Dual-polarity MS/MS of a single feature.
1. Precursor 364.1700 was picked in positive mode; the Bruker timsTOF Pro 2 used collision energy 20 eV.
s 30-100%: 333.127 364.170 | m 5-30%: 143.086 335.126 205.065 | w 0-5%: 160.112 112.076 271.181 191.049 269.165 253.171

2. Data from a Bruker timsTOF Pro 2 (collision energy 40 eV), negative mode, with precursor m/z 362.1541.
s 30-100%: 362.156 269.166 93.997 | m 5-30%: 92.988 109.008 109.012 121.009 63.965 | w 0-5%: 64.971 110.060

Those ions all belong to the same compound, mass 363.1627 from 364.1700 as [M+H]+; 363.1614 from 362.1541 as [M-H]-.
Q: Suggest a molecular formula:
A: C18H25N3O3S
Q: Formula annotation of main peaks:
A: from the [M-H]- precursor, 269.166 C17H21N2O-; 109.008 CH5N2O2S-; 93.997 CH4NO2S-; 92.988 CH3NO2S-; 64.971 HO2S-
Q: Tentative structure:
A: CNS(=O)(=O)N1CCC(C(=O)N2CC3CCC2c2ccccc23)CC1
